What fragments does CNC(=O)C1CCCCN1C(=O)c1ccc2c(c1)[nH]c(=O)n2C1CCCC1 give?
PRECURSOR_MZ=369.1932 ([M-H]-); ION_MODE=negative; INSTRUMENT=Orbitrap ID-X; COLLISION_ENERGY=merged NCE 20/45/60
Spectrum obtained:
41.9980 9
132.0322 16
133.0401 16
158.0353 8
167.0820 20
201.1025 36
242.0926 20
270.0877 14
301.1297 12
338.1506 10
369.1927 100
